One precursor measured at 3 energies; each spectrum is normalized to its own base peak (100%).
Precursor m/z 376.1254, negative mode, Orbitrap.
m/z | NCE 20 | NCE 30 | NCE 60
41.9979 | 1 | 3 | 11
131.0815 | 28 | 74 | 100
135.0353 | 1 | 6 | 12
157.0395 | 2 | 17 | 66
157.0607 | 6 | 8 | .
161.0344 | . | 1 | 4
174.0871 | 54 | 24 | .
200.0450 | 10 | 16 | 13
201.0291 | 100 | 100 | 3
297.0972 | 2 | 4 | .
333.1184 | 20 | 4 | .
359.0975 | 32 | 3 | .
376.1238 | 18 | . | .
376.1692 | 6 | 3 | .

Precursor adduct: [M-H]-. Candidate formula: C16H19N5O6. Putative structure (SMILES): NC(=O)NCCCC(NC(=O)Cn1c(=O)[nH]c2ccccc2c1=O)C(=O)O.
